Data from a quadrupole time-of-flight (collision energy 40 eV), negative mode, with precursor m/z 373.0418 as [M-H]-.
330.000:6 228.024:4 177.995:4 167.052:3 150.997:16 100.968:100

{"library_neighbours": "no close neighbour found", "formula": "C14H13F3N4OS2", "fragments": "330.000 C12H7F3N3OS2-; 228.024 C11H6N3OS-; 177.995 C6H3F3NS-; 150.997 C6H3N2OS-; 100.968 CF3S-", "groups": "amide, tertiary amine, thioether, pyridine, thiazole, trifluoromethyl", "smiles": "CN1CCc2nc(NC(=O)c3cccnc3SC(F)(F)F)sc2C1", "name": "N-{5-methyl-4H,5H,6H,7H-[1,3]thiazolo[5,4-c]pyridin-2-yl}-2-[(trifluoromethyl)sulfanyl]pyridine-3-carboxamide"}
